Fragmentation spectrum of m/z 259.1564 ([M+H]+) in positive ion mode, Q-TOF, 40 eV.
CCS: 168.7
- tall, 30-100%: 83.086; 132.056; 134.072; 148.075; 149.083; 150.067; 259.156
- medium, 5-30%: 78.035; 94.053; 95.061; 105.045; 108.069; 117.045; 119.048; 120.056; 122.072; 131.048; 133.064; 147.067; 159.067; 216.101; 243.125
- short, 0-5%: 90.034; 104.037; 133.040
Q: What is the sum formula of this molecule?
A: C14H18N4O
Q: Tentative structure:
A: Cc1cc(N)ncc1-c1noc(C2(C)CCCC2)n1
